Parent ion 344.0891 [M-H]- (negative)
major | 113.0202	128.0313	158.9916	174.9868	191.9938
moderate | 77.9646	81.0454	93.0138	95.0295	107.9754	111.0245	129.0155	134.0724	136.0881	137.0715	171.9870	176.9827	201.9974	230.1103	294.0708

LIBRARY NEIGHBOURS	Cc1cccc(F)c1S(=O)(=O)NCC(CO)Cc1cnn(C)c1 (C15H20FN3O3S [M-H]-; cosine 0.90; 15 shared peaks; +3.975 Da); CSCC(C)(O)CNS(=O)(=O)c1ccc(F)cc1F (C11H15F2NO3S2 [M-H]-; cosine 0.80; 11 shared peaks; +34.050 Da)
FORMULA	C14H17F2N3O3S
FRAGMENTS	191.9938 C6H4F2NO2S-, 113.0202 C6H3F2-, 95.0295 C6H4F-
SMILES	Cn1cc(CC(CO)CNS(=O)(=O)c2cc(F)ccc2F)cn1
INSTRUMENT	Bruker timsTOF Pro 2
COLLISION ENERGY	40 eV
CCS	186.0
